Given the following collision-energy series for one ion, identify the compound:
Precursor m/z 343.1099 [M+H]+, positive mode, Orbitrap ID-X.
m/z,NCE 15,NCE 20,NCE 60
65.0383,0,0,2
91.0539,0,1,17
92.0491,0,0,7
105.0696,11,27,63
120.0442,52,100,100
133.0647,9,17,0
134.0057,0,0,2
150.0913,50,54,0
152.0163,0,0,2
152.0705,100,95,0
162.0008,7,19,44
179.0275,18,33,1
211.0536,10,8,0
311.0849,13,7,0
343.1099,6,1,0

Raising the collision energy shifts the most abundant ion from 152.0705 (C8H10NO2+) to 120.0442 (C7H6NO+).
Label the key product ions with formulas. 311.0849 C17H15N2O2S+, 211.0536 C9H11N2O2S+, 179.0275 C8H7N2OS+, 162.0008 C8H4NOS+, 152.0705 C8H10NO2+, 150.0913 C9H12NO+, 133.0647 C9H9O+, 120.0442 C7H6NO+
Give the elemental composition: C18H18N2O3S
Identify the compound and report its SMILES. COC(=O)c1ccccc1NC(=S)NC(=O)CCc1ccccc1
